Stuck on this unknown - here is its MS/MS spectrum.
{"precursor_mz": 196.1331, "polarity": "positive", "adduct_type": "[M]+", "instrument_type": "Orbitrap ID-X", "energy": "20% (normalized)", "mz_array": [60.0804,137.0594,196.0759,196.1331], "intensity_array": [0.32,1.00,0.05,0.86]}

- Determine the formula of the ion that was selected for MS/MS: C11H18NO2+
- Which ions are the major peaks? 137.0594 C8H9O2+, 60.0804 C3H10N+
- Which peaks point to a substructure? 60.0804 = protonated trimethylamine
- Top-ranked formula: C11H18NO2+
- Detected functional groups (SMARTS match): phenol; quaternary ammonium; benzene ring
- Structure, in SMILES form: C[N+](C)(C)CCc1ccc(O)c(O)c1
- Name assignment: Coryneine
